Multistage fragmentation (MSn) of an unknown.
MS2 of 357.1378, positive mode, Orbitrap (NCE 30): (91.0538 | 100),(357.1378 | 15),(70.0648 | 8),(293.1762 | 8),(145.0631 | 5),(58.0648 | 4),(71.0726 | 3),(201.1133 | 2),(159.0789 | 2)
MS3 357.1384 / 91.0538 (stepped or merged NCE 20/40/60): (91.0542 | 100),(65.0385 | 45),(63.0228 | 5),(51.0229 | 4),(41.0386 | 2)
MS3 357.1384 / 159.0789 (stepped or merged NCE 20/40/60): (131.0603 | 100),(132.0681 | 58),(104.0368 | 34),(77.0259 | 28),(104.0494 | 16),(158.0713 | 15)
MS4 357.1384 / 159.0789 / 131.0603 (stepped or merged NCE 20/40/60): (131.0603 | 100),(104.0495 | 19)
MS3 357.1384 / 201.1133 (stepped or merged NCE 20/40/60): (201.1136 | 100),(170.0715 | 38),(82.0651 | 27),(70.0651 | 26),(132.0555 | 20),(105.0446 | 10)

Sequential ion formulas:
C18H21N4O2S+, minus C11H14N4O2S gives C7H7+
C18H21N4O2S+, minus C9H12NO2S gives C9H9N3+, minus CH2N gives C8H7N2+
C18H21N4O2S+, minus C7H8O2S gives C11H13N4+
{"adduct": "[M+H]+", "formula": "C18H20N4O2S", "smiles": "CN(C1CCN(c2ccc(C#N)nc2)C1)S(=O)(=O)Cc1ccccc1"}
